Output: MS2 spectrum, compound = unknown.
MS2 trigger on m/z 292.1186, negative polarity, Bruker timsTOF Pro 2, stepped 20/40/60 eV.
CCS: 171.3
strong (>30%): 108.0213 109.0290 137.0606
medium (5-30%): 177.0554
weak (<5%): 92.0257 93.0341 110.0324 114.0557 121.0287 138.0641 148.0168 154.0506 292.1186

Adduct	[M-H]-
Neutral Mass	293.1263
Precursor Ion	C15H18NO5-
Fragments	177.0554 C10H9O3-, 148.0168 C8H4O3-, 137.0606 C8H9O2-, 114.0557 C5H8NO2-, 109.0290 C6H5O2-, 108.0213 C6H4O2-
Formula	C15H19NO5
Groups	carboxylic acid, amide, benzene ring
Smiles	CCOc1ccccc1OCC(=O)N(CC(=O)O)C1CC1
